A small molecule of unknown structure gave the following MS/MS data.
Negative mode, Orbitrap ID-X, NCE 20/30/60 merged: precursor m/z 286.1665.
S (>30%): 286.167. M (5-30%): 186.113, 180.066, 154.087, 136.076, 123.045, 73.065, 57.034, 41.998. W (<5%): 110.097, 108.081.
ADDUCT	[M-H]-
FORMULA	C14H25NO5
SMILES	COC(C(C)C(=O)O)C1CCCN1C(=O)OC(C)(C)C
